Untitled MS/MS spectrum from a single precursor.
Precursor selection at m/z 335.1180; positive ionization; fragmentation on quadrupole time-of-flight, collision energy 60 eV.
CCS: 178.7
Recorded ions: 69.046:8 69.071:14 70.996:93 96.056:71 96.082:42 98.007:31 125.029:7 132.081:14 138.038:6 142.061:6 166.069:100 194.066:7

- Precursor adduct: [M+H]+
- neutral_monoisotopic_mass: 334.1100
- Precursor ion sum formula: C15H19N4O3S+
- What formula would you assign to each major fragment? 166.069 C9H12NS+, 98.007 C4H4NS+, 96.056 C4H6N3+, 69.071 C5H9+, 69.046 C3H5N2+
- Can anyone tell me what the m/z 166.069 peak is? C9H12NS+
- Precursor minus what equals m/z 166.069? C6H7N3O3
- So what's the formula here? C15H18N4O3S
- What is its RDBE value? 9
- Key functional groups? carboxylic acid; amide; pyrazole; thiazole
- Any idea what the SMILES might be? O=C(O)Cn1ccc(NC(=O)Cc2csc(C3CCCC3)n2)n1
